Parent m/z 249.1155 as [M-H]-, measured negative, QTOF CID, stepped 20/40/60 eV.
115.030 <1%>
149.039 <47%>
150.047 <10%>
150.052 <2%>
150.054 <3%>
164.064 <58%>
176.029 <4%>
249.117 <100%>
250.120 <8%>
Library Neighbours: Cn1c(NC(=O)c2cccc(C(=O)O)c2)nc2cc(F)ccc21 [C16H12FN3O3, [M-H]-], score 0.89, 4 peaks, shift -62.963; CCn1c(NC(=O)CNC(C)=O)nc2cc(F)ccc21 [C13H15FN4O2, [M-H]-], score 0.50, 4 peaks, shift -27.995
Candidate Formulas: C12H15FN4O (-0.9 ppm), C9H16F2N4O2 (-5.4 ppm), C10H20FN2O2P (-7.5 ppm), C12H18N4S (-9.8 ppm), C12H20F2OS (+9.9 ppm); 14 CHNOPSFCl formulas within 10 ppm
Formula: C12H15FN4O
Smiles: CCC(N)C(=O)Nc1nc2cc(F)ccc2n1C
Name: (2S)-2-amino-N-(5-fluoro-1-methyl-1H-1,3-benzodiazol-2-yl)butanamide
